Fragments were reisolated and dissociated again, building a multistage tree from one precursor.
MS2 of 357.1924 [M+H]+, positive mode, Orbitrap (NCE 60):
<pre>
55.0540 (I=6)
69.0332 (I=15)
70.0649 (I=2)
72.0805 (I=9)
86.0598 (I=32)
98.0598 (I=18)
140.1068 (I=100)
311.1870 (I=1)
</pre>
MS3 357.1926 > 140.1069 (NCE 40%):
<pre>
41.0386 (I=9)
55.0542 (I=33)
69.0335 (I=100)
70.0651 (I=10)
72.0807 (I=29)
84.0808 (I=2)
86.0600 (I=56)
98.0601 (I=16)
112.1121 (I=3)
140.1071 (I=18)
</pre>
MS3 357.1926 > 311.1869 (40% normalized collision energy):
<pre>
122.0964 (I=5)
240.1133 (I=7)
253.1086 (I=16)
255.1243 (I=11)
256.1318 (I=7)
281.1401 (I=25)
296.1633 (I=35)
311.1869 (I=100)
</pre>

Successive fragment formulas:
C19H25N4O3+ -(C11H11N3O2)-> C8H14NO+
C19H25N4O3+ -(CH2O2)-> C18H23N4O+
Assigned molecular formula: C19H24N4O3. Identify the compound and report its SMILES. COc1ccccc1-c1cc(NC(=O)C(C(C)C)N2CCCC2=O)n[nH]1.
